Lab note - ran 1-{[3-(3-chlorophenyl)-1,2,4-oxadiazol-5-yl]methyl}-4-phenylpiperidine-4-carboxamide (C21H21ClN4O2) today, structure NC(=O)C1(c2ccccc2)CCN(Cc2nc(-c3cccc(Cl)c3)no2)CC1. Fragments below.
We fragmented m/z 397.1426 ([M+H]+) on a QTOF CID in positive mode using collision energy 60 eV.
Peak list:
91.0543 / 40
117.0702 / 35
143.0862 / 26
158.0969 / 32
160.1125 / 71
165.0220 / 58
172.1127 / 100
217.1341 / 72
CCS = 199.4
